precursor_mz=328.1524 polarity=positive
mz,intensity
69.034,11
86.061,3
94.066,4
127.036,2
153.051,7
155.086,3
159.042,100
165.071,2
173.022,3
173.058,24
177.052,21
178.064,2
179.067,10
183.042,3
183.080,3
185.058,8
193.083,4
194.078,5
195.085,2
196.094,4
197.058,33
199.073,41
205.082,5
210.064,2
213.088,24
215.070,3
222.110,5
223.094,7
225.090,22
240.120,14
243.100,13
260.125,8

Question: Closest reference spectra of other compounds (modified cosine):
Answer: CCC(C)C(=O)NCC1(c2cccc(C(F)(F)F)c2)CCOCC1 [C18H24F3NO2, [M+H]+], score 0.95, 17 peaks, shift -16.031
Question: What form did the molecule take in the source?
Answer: [M+H]+
Question: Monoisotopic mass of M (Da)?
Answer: 327.1446
Question: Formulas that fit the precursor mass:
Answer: C17H20F3NO2 (+1.6 ppm), C14H30ClNOS2 (-1.9 ppm), C8H22FN9S2 (+8.4 ppm), C15H19F6N (+9.0 ppm), C16H22FNO5 (-9.4 ppm); 43 CHNOPSFCl formulas within 10 ppm
Question: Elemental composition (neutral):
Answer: C17H20F3NO2
Question: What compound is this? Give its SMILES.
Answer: C1CC1C(=O)NCC1(c2cccc(C(F)(F)F)c2)CCOCC1
Question: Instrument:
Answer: Bruker timsTOF Pro 2
Question: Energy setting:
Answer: 40 eV
Question: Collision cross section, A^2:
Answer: 171.4
